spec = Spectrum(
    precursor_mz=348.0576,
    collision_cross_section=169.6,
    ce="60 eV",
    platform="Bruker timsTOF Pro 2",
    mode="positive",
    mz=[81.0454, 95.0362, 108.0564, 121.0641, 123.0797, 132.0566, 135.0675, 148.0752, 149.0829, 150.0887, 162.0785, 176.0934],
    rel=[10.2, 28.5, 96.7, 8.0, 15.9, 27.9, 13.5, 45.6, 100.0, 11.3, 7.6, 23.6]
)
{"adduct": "[M+H]+", "neutral_mass": "347.0494", "formula": "C13H14BrN7", "rdbe": "10", "smiles": "n1c(C)c(C)c(N(C)Cc2ncc(Br)cn2)n2ncnc12"}
